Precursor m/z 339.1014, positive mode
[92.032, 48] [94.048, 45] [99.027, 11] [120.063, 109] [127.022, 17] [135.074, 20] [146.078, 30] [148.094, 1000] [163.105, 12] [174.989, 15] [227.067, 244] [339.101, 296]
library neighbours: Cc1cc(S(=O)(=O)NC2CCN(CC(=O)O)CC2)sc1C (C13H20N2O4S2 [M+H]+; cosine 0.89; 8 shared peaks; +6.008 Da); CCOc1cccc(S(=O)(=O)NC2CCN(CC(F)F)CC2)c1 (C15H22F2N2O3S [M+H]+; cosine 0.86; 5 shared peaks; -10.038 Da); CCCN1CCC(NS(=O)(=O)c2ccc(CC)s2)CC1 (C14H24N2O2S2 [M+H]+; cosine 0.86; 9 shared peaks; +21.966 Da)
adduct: [M+H]+
formula: C13H20F2N2O2S2
fragments: 227.067 C10H15N2S2+, 148.094 C7H12F2N+, 120.063 C5H8F2N+
smiles: Cc1cc(S(=O)(=O)NC2CCN(CC(F)F)CC2)sc1C
instrument: Bruker timsTOF Pro 2
collision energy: 20/40/60 eV combined
ccs: 174.2
